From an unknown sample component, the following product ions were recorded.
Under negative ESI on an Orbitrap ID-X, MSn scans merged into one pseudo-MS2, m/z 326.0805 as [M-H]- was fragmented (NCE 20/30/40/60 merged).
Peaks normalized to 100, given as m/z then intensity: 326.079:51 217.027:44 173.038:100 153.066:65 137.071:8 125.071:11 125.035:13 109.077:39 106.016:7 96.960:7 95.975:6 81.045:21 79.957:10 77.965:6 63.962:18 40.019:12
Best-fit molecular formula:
C13H17N3O5S
Proposed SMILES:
CCN1C=C(C(=O)OCc2c(C)noc2C)C(C)=NS1(=O)=O
What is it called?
(3,5-DIMETHYL-4-ISOXAZOLYL)METHYL 2-ETHYL-5-METHYL-2H-1,2,6-THIADIAZINE-4-CARBOXYLATE 1,1-DIOXIDE
